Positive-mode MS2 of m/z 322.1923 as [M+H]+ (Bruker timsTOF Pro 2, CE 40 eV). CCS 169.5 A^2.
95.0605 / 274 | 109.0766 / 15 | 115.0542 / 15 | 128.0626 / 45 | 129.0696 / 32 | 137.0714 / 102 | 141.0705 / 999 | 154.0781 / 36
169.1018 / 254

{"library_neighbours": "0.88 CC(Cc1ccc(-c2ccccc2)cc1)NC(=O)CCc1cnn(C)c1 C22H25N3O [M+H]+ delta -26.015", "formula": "C20H23N3O", "fragments": "169.1018 C13H13+, 141.0705 C11H9+, 137.0714 C7H9N2O+, 128.0626 C10H8+, 95.0605 C5H7N2+", "smiles": "CC(Cc1ccc2ccccc2c1)NC(=O)CCc1cnn(C)c1"}
